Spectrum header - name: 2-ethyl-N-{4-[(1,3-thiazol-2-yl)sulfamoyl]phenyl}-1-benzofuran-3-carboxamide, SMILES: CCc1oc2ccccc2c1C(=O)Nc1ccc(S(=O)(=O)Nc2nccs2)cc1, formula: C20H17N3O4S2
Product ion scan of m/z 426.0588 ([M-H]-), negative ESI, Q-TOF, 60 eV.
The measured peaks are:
<pre>
92.051 ... 8%
97.995 ... 18%
106.043 ... 4%
130.042 ... 7%
133.029 ... 14%
134.024 ... 2%
143.050 ... 17%
145.066 ... 100%
248.073 ... 3%
263.096 ... 2%
264.104 ... 12%
280.097 ... 3%
</pre>
CCS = 200.9
